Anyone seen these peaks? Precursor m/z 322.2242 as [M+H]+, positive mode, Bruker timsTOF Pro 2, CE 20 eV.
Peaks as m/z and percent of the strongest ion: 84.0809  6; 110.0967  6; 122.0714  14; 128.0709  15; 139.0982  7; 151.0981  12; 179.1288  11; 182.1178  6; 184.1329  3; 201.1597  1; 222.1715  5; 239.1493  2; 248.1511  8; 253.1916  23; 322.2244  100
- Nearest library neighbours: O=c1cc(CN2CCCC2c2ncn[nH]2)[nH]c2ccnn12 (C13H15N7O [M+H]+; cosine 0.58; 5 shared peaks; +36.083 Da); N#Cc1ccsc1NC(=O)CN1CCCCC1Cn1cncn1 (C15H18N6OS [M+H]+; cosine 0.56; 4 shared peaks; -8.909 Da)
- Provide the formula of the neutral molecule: C16H27N5O2
- Key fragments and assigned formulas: 253.1916 C14H25N2O2+; 128.0709 C6H10NO2+; 122.0714 C6H8N3+
- Substructure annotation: secondary amine, carbamate, piperidine
- Molecular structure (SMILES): CC(C)COC(=O)N1CCC(NC2CCCn3ncnc32)CC1
